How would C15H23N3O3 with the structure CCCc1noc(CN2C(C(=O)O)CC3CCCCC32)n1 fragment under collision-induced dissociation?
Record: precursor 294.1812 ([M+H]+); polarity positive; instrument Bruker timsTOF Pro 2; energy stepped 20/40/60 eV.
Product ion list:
67.0544:5% C5H7+
74.0239:2% C2H4NO2+
79.0544:3% C6H7+
81.0700:3% C6H9+
88.0394:8% C3H6NO2+
91.0547:3% C7H7+
95.0856:5% C7H11+
109.1016:11% C8H13+
136.1124:10% C9H14N+
154.1231:7% C9H16NO+
182.1181:100% C10H16NO2+
294.1813:3% C15H24N3O3+
